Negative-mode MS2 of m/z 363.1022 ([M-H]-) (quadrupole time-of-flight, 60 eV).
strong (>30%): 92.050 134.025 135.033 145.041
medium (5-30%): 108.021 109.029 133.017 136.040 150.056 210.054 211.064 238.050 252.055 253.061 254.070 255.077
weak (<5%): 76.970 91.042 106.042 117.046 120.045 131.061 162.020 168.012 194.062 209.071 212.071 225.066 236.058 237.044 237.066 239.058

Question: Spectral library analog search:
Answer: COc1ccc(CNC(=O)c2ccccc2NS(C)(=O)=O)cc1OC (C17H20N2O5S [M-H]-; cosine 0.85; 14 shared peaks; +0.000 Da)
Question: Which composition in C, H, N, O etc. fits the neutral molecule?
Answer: C17H20N2O5S
Question: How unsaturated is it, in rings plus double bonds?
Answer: 9
Question: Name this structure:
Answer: N-[(2,5-dimethoxyphenyl)methyl]-2-methanesulfonamidobenzamide
Question: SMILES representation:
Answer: COc1ccc(OC)c(CNC(=O)c2ccccc2NS(C)(=O)=O)c1
